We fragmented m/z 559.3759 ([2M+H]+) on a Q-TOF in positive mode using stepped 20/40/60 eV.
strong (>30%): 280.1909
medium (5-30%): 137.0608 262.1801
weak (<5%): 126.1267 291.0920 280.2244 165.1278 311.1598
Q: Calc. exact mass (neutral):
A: 279.1834
Q: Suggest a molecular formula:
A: C16H25NO3
Q: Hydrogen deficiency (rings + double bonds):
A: 5
Q: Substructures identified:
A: amide, alcohol, furan
Q: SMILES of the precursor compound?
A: CCCc1occc1C(=O)N1CCC(O)CC(C)(C)C1
Q: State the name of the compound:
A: 6,6-dimethyl-1-(2-propylfuran-3-carbonyl)azepan-4-ol
